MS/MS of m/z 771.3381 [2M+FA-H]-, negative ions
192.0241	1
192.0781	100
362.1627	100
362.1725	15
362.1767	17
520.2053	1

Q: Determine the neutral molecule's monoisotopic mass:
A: 363.1695
Q: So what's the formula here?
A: C20H21N5O2
Q: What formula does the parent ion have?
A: C41H43N10O6-
Q: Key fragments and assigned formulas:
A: 362.1627 C20H20N5O2-; 192.0781 C9H10N3O2-
Q: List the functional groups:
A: amide; urea; benzene ring; pyrazole
Q: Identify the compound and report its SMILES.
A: NC(=O)NCc1ccc(C(=O)NCc2ccc(Cn3cccn3)cc2)cc1
Q: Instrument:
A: Bruker timsTOF Pro 2
Q: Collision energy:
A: 60 eV
Q: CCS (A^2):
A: 267.9
